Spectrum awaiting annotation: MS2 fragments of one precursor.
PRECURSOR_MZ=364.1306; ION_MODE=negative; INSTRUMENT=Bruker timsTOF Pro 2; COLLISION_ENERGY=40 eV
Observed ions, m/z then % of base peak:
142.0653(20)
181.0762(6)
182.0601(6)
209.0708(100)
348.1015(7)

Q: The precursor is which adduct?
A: [M-H]-
Q: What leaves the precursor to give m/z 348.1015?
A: CH4
Q: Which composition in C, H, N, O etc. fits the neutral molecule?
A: C20H19N3O4
Q: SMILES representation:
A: CC1(C(=O)O)CCN(C(=O)c2cc(-c3ccco3)nn2-c2ccccc2)C1
